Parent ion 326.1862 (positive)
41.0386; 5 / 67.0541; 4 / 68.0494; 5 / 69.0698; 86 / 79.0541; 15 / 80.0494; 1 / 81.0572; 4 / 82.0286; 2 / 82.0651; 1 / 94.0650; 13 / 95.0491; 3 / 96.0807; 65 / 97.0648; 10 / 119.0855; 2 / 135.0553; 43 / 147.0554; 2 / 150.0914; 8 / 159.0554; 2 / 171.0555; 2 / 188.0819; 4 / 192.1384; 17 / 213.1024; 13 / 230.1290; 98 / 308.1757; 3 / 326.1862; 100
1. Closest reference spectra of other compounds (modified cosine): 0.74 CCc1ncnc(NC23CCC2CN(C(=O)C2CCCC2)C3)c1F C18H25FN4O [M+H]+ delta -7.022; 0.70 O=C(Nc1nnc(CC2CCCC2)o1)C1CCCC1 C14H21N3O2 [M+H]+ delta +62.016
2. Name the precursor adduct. [M+H]+
3. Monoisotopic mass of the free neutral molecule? 325.1790
4. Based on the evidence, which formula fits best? C19H23N3O2
5. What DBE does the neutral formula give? 10
6. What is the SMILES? O=C(C1CCCC1)N1CC2CCC2(Nc2nc3ccccc3o2)C1
7. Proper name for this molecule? N-{3-cyclopentanecarbonyl-3-azabicyclo[3.2.0]heptan-1-yl}-1,3-benzoxazol-2-amine
8. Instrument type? Orbitrap ID-X
9. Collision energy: NCE 20/30/60 merged
